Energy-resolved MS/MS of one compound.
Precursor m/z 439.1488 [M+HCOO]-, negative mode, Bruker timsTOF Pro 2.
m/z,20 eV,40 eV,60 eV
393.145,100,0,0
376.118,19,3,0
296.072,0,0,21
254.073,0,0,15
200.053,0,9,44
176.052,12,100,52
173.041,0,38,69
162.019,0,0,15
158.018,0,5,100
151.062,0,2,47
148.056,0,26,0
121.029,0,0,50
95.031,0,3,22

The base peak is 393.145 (C20H20F3N2O3-) when the collision energy is low and 158.018 (C7H4F2O2-) when it is high.
Interpreted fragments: 393.145 C20H20F3N2O3-, 376.118 C20H17F3NO3-, 176.052 C10H7FNO-, 158.018 C7H4F2O2-, 148.056 C9H7FN-, 121.029 C7H5O2-, 95.031 C6H4F-
Chemical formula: C20H21F3N2O3
Structure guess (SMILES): COc1cc(CN(C)C(=O)NC2CC2c2ccc(F)cc2)ccc1OC(F)F
